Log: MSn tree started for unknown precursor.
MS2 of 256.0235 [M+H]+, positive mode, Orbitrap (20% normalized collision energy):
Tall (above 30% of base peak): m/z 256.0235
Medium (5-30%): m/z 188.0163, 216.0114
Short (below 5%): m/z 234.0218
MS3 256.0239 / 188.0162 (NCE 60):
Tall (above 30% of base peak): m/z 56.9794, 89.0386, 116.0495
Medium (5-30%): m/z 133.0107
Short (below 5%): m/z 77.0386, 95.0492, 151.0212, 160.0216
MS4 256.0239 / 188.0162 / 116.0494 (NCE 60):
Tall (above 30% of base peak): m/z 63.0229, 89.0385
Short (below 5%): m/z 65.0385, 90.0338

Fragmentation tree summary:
C11H8F2NO2S+, minus CH2F2O gives C10H6NOS+
Which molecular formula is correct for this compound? C11H7F2NO2S
Structure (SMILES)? c1ccccc1-c1nc(C(F)F)c(C(=O)O)s1
